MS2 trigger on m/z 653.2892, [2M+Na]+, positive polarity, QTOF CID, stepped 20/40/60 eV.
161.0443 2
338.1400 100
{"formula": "C16H18FN5O"}
